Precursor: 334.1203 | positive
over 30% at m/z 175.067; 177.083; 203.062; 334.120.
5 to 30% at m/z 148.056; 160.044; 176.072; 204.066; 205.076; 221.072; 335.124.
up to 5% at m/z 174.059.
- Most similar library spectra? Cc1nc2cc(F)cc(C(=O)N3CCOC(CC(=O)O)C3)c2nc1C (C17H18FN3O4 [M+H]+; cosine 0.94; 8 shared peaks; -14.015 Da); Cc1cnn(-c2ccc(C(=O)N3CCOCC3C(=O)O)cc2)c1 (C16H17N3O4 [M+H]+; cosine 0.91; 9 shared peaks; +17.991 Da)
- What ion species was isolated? [M+H]+
- Exact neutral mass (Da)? 333.1125
- Which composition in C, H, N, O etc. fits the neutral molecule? C16H16FN3O4
- Double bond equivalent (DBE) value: 10
- Compound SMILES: Cc1nc2cc(F)cc(C(=O)N3CCOC(C(=O)O)C3)c2nc1C
- Instrument: Bruker timsTOF Pro 2
- Collision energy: 20/40/60 eV combined
- Collision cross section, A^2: 169.5
